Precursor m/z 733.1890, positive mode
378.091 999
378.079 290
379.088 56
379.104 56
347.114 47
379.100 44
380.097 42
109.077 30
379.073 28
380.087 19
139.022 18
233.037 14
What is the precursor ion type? [2M+Na]+. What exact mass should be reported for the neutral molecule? 355.0991. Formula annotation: C18H17N3O3S. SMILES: O=C(Cc1nc2scc(-c3ccccc3)c2c(=O)[nH]1)N1CCOCC1. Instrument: Bruker timsTOF Pro 2. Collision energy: 60 eV. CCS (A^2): 267.1.
